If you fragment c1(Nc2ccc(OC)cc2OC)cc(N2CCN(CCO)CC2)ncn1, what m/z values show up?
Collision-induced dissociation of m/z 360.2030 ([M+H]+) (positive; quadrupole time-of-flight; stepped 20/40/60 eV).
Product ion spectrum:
Ion m/z  Relative  Ion
360.2051  100  C18H26N5O3+
299.1511  2  C16H19N4O2+
285.1351  2  C15H17N4O2+
273.1355  12  C14H17N4O2+
259.1196  5  C13H15N4O2+
258.1126  5
257.1067  2
245.1043  28  C12H13N4O2+
241.1098  3  C13H13N4O+
232.1033  2
215.0920  3  C11H11N4O+
189.0669  4
CCS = 195.3
